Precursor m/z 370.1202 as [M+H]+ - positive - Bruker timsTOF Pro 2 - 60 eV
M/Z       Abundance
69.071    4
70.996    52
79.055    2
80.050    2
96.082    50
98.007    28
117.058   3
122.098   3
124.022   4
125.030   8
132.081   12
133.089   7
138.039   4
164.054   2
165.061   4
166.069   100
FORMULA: C17H18F3N3OS
SMILES: O=c1c(C(F)(F)F)cc(C2CC2)nn1Cc1csc(C2CCCC2)n1
NAME: 2-[(2-cyclopentyl-1,3-thiazol-4-yl)methyl]-6-cyclopropyl-4-(trifluoromethyl)-2,3-dihydropyridazin-3-one
